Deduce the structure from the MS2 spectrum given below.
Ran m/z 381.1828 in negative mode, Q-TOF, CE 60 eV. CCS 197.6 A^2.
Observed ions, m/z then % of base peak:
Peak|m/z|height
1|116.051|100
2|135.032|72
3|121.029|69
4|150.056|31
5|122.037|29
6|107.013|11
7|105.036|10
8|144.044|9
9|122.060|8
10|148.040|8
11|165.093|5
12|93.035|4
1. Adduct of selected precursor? [M-H]-
2. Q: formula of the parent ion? C22H25N2O4-
3. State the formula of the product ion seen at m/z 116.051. C8H6N-
4. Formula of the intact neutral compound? C22H26N2O4
5. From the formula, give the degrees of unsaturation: 11
6. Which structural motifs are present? amide; methoxy; benzene ring
7. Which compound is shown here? (2S)-1-acetyl-N-{[3-methoxy-4-(propan-2-yloxy)phenyl]methyl}-2,3-dihydro-1H-indole-2-carboxamide
8. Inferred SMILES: COc1cc(CNC(=O)C2Cc3ccccc3N2C(C)=O)ccc1OC(C)C
